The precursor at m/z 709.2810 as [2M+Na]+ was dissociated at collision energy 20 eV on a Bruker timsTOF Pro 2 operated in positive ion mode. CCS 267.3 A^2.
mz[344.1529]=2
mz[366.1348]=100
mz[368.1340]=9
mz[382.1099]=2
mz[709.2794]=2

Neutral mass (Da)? 343.1453
Formula: C16H25NO5S
Annotate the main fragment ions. 366.1348 C16H25NNaO5S+
